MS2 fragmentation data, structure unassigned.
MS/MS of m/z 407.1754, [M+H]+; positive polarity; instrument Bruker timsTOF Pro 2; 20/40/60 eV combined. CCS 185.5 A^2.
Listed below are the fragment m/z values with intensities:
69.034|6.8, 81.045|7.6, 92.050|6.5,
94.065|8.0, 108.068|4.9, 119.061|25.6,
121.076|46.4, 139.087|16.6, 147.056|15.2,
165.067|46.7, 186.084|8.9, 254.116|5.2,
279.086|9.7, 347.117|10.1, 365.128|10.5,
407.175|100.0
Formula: C19H26N4O4S
Smiles: CCS(=O)(=O)Nc1ccc(NC(=O)C2CCOC2c2ccnn2C(C)C)cc1
